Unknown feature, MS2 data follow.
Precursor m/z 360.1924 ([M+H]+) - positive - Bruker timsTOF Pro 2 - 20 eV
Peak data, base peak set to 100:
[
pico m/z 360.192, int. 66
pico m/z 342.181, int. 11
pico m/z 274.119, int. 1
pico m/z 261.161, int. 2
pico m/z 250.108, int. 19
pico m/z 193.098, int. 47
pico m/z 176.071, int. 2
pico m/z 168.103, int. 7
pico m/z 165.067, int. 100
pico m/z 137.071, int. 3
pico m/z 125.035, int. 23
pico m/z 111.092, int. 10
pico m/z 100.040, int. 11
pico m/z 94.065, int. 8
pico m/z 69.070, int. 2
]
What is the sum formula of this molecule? C19H25N3O4
Structure, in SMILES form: COc1cc(NC(=O)CCc2nc(C3CCCC3)no2)cc(OC)c1C
